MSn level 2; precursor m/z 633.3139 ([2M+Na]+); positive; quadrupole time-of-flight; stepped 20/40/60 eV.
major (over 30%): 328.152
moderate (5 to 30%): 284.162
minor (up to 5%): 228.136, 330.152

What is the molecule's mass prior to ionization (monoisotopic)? 305.1627. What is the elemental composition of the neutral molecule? C17H23NO4. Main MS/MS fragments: 328.152 C17H23NNaO4+; 284.162 C16H23NNaO2+; 228.136 C13H19NNaO+. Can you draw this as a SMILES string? C1(COc2ccccc2NC(=O)C(C)C(=O)O)CCCCC1.
